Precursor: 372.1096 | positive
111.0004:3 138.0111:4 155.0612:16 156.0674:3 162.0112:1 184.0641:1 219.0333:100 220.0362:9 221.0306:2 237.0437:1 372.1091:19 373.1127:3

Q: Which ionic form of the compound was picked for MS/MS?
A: [M+H]+
Q: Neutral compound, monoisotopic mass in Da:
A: 371.1012
Q: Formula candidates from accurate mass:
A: C13H18F4N3O3P (+0.4 ppm), C12H23ClN3O6P (+2.8 ppm), C17H17ClF3N3O (+3.0 ppm), C14H15F2N5O5 (-4.9 ppm), C18H10FN9 (-5.4 ppm); 114 CHNOPSFCl formulas within 10 ppm
Q: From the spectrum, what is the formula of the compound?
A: C17H17ClF3N3O
Q: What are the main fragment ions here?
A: 219.0333 C11H8ClN2O+
Q: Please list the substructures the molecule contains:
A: amide, benzene ring, piperidine, pyrazole, trifluoromethyl, aryl chloride
Q: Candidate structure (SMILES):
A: Cc1cn(-c2ccccc2Cl)nc1C(=O)N1CCCC(C(F)(F)F)C1
Q: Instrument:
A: Bruker timsTOF Pro 2
Q: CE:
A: 20/40/60 eV combined
Q: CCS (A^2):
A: 177.8
